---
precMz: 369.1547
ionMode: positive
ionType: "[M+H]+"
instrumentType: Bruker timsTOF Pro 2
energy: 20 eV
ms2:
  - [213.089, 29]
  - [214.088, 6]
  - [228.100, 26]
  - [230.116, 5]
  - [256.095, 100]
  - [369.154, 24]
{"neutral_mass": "368.1460", "formula": "C17H19F3N4O2", "rdbe": "9", "groups": "urea; benzene ring; pyrrolidine; trifluoromethyl", "name": "3-methyl-N-[(4-methyl-1,2,5-oxadiazol-3-yl)methyl]-3-[4-(trifluoromethyl)phenyl]pyrrolidine-1-carboxamide", "smiles": "Cc1nonc1CNC(=O)N1CCC(C)(c2ccc(C(F)(F)F)cc2)C1"}
